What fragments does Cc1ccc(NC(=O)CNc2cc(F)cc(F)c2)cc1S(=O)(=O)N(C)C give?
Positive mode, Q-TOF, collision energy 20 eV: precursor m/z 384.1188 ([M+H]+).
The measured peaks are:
| m/z | rel. int. |
|---|---|
| 106.0656 | 3 |
| 142.0469 | 62 |
| 170.0276 | 3 |
| 215.0856 | 100 |
| 217.0827 | 6 |
| 275.0995 | 2 |
| 384.1190 | 10 |
Collision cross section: 187.3
